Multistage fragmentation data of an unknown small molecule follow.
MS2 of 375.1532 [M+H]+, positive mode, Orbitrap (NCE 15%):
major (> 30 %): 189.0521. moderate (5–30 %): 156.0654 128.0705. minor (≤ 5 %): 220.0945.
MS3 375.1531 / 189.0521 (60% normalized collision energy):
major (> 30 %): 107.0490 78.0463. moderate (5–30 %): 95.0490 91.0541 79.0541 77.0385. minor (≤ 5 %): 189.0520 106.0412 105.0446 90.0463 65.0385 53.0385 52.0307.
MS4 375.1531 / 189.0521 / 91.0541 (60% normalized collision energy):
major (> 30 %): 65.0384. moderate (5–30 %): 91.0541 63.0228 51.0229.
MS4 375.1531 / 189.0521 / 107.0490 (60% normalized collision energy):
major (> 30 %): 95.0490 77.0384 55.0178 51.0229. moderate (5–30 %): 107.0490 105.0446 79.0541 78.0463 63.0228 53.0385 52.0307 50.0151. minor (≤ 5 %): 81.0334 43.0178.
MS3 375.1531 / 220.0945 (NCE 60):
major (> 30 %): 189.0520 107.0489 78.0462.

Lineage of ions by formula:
C17H22F3N2O4+, minus C8H14N2O3 gives C9H8F3O+, minus C2HF3O gives C7H7+
C17H22F3N2O4+, minus C8H14N2O3 gives C9H8F3O+, minus C2HF3 gives C7H7O+
C17H22F3N2O4+, minus C7H9NO3 gives C10H13F3NO+
formula	C17H21F3N2O4
smiles	CC(=O)N1CC(O)CC1C(=O)N(C)Cc1ccc(OCC(F)(F)F)cc1
